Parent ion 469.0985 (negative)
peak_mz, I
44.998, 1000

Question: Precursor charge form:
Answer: [M+HCOO]-
Question: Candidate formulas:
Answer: C20H19ClF2N2O4 (+0.4 ppm), C18H21ClF4N2OS (+0.9 ppm), C15H28Cl2FO6P (+4.3 ppm); 129 CHNOPSFCl formulas within 5 ppm
Question: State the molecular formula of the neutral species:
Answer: C20H19ClF2N2O4
Question: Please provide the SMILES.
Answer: O=C(c1ccccc1OC(F)F)N1CCN(C(=O)C(O)c2ccccc2Cl)CC1
Question: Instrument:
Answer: Orbitrap ID-X
Question: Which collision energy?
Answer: NCE 60
